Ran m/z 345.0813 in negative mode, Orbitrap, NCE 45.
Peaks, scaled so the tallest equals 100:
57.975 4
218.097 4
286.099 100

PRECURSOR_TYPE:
[M-H]-
Mass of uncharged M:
346.0888
Provide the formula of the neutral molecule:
C19H14N4OS
Peak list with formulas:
218.097 C16H12N-
Candidate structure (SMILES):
Cc1ccccc1-c1cc(C(=O)Nc2nncs2)c2ccccc2n1
Substance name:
2-(2-methylphenyl)-N-(1,3,4-thiadiazol-2-yl)quinoline-4-carboxamide
